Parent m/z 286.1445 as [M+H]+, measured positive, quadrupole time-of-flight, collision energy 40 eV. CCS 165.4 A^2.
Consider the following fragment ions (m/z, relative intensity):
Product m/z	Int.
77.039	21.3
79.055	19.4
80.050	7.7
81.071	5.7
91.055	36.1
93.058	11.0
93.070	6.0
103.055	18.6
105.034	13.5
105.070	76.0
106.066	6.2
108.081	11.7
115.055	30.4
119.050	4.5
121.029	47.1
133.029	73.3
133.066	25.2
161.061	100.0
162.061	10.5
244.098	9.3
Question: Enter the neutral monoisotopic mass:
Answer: 285.1365
Question: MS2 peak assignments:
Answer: 161.061 C10H9O2+; 133.066 C9H9O+; 133.029 C8H5O2+; 121.029 C7H5O2+; 115.055 C9H7+; 105.070 C8H9+; 91.055 C7H7+; 77.039 C6H5+
Question: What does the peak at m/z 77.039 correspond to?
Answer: C6H5+
Question: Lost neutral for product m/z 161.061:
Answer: C7H11NO
Question: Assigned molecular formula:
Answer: C17H19NO3
Question: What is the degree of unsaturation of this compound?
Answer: 9
Question: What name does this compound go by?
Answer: 4-ethynyl-1-[2-(prop-2-en-1-yloxy)benzoyl]piperidin-4-ol
Question: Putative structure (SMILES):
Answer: C#CC1(O)CCN(C(=O)c2ccccc2OCC=C)CC1
